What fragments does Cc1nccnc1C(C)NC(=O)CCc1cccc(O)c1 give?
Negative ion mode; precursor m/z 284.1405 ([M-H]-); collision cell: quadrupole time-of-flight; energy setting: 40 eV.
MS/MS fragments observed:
above 30% of base peak | 164.0720
5-30% | 121.0660	119.0498	146.0611	147.0449	106.0430
below 5% | 122.0607	93.0460
CCS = 166.3
